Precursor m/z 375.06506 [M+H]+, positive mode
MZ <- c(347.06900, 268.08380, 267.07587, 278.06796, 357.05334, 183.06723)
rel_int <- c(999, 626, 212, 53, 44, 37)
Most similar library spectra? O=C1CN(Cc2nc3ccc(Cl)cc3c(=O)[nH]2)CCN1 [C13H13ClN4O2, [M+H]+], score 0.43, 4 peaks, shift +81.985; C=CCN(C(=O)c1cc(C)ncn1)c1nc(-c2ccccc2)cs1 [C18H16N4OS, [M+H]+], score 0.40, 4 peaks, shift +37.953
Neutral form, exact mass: 374.0573
Possible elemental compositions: C17H14N2O6S (+1.4 ppm), C13H21F2O4PS2 (-2.4 ppm), C16H16ClFO7 (+2.5 ppm), C16H19ClO6S (-3.5 ppm), C13H13F3N6S2 (-4.6 ppm); 91 CHNOPSFCl formulas within 5 ppm
Predicted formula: C17H14N2O6S
Major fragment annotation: 357.05334 C17H13N2O5S+, 347.06900 C16H15N2O5S+, 268.08380 C15H12N2O3+, 267.07587 C15H11N2O3+
Ontology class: 1-benzopyrans
Which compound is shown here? Iguratimod
Structure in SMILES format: CS(=O)(=O)Nc1cc2occ(NC=O)c(=O)c2cc1Oc1ccccc1
Instrument: Orbitrap ID-X
CE: NCE 30
